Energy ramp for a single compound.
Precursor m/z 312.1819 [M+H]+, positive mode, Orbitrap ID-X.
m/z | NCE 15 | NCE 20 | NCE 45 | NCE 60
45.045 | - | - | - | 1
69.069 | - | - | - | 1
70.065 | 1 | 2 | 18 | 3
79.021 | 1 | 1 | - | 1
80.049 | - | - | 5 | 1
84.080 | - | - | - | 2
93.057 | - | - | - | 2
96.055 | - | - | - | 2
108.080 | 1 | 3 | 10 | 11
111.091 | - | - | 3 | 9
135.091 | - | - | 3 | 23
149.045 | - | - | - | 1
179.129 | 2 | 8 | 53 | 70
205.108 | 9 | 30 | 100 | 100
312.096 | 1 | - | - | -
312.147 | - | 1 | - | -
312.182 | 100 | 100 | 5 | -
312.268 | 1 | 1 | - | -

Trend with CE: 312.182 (C17H22N5O+) dominant early, 205.108 (C10H13N4O+) dominant late.
Question: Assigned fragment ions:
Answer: 205.108 C10H13N4O+, 179.129 C9H15N4+, 108.080 C7H10N+, 70.065 C4H8N+
Question: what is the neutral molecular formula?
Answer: C17H21N5O
Question: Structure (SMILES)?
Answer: Cc1cccc(NC(=O)Nc2cc(N3CCCCC3)ncn2)c1
